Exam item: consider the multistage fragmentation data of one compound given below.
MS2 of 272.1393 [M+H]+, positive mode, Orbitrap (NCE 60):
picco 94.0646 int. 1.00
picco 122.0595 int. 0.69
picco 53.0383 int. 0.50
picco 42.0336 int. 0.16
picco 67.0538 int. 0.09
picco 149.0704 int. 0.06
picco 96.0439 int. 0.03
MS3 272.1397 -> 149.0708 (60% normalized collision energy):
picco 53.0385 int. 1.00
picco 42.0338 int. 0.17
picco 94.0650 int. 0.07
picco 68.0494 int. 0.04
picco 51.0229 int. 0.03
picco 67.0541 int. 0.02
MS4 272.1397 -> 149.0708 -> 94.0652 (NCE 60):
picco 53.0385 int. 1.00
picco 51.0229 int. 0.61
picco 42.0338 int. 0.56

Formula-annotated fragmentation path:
C15H18N3O2+ -(C7H9NO)-> C8H9N2O+ -(C2HNO)-> C6H8N+
1. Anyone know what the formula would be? C15H17N3O2
2. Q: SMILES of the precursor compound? CCN(C(=O)c1oc(C2CC2)nc1C)c1ccncc1
